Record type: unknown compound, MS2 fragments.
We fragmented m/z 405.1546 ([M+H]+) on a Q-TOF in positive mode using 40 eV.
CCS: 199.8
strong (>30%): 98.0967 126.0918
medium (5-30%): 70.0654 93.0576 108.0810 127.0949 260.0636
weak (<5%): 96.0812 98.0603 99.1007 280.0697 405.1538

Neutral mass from [M+H]+: 405.1546 - 1.0073 = 404.1473 Da.
Elemental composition C20H19F3N4O2 (+3.2 ppm, RDBE 12), picked from 154 formulas within 10 ppm.
Consistent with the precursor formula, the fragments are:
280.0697 C13H9F3N3O+, loss of C7H11NO
98.0967 C6H12N+, loss of C14H8F3N3O2
70.0654 C4H8N+, loss of C16H12F3N3O2
What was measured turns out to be CN1CCC(c2nc(-c3ccc(Oc4ccccc4C(F)(F)F)nc3)no2)CC1, i.e. C20H19F3N4O2.
